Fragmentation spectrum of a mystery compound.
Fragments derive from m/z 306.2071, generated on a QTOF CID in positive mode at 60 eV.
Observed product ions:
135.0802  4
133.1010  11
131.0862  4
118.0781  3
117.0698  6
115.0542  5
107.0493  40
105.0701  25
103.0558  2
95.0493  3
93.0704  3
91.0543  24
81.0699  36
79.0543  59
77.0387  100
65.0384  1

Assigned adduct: [M+H]+. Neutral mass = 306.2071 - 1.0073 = 305.1998 Da.
A 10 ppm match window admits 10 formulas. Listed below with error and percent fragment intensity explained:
C18H27NO3 +2.4 ppm, 99%
C16H24FN5 -5.7 ppm, 86%
C12H28N5O2P +5.8 ppm, 33%
C11H24FN7O2 +7.4 ppm, 33%
C13H25F2N5O -9.5 ppm, 33%
Most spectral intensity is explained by C18H27NO3; it sits at +2.4 ppm with RDBE 6.
The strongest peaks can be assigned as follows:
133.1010 C10H13+, loss of C8H15NO3
117.0698 C9H9+, loss of C9H19NO3
115.0542 C9H7+, loss of C9H21NO3
107.0493 C7H7O+, loss of C11H21NO2
105.0701 C8H9+, loss of C10H19NO3
91.0543 C7H7+, loss of C11H21NO3
81.0699 C6H9+, loss of C12H19NO3
79.0543 C6H7+, loss of C12H21NO3
77.0387 C6H5+, loss of C12H23NO3; phenyl
Putative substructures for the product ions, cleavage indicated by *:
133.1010 *c1ccc(C(C)(C)C)cc1
107.0493 *COc1ccc(*)cc1
81.0699 *C1CCC(*)CC1
77.0387 *c1ccc(*)cc1
The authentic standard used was 2-(4-tert-butylphenoxy)-N-(4-hydroxycyclohexyl)acetamide, C18H27NO3, SMILES CC(C)(C)c1ccc(OCC(=O)NC2CCC(O)CC2)cc1.
